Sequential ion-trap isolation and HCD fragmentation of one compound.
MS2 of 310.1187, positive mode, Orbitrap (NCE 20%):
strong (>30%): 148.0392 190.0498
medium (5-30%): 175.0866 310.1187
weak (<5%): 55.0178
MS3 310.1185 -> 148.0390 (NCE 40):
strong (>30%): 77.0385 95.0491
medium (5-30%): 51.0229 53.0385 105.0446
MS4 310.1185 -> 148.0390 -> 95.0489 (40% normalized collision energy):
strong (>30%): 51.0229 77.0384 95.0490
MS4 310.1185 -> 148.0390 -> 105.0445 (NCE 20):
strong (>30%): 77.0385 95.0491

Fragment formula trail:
C17H16N3O3+ -(C9H10N2O)-> C8H6NO2+
- In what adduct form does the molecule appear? [M+H]+
- Formula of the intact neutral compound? C17H15N3O3
- Which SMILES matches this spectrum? O=C(CCn1c(=O)oc2ccccc21)NN=Cc1ccccc1
